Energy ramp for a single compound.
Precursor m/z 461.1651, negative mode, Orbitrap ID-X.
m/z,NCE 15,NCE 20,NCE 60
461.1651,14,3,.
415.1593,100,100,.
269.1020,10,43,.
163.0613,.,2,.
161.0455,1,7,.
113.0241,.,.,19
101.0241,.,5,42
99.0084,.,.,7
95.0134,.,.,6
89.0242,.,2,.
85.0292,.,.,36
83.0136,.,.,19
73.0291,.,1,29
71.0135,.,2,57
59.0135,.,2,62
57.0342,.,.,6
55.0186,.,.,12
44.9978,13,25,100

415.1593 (C19H27O10-) dominates at low energy and 44.9978 (CHO2-) at high energy.
PRECURSOR_TYPE: [M+HCOO]-
Formula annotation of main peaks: 415.1593 C19H27O10-; 269.1020 C13H17O6-; 113.0241 C5H5O3-; 101.0241 C4H5O3-; 85.0292 C4H5O2-; 83.0136 C4H3O2-; 73.0291 C3H5O2-; 71.0135 C3H3O2-
Provide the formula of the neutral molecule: C19H28O10
What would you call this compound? hydrangeifolin I
Structure, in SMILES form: CC1OC(OCC2OC(OCc3ccccc3)C(O)C(O)C2O)C(O)C(O)C1O
